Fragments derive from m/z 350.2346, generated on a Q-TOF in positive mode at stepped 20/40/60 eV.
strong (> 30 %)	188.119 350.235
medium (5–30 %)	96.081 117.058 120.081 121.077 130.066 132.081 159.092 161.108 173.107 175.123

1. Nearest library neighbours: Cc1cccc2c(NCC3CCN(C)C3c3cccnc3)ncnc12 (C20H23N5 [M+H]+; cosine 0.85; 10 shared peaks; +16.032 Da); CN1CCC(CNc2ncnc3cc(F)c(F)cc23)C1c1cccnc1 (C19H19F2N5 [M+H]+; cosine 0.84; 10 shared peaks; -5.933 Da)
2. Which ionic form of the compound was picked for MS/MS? [M+H]+
3. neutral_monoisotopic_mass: 349.2266
4. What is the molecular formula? C21H27N5
5. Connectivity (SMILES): CN1CCC(CNc2nc(C3CC3)nc3c2CCC3)C1c1cccnc1
